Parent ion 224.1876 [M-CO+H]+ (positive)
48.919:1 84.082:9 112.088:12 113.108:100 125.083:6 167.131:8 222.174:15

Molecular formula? C12H21N5O
What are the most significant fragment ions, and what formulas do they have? 167.131 C8H15N4+, 125.083 C5H9N4+, 113.108 C6H13N2+, 112.088 C5H10N3+, 84.082 C5H10N+
What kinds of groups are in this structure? lactam, tertiary amine, piperazine
Structure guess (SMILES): CCC1C(=O)NCCN1Cc1ncnn1C(C)C
Instrument: Bruker timsTOF Pro 2
Collision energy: 20 eV
CCS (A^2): 152.4
